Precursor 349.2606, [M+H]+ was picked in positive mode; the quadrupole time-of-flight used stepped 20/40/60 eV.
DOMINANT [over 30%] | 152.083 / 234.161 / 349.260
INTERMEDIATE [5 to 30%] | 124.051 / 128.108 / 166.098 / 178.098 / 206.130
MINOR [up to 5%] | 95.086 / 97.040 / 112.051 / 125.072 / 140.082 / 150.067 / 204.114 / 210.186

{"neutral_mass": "348.2525", "precursor_ion": "C19H33N4O2+", "fragments": "234.161 C13H20N3O+; 152.083 C7H10N3O+; 124.051 C5H6N3O+", "formula": "C19H32N4O2", "rdbe": "6", "groups": "tertiary amine; piperidine; morpholine", "smiles": "N1(CCC2CCN(c3nccn(CC)c3=O)CC2)CC(C)OC(C)C1"}
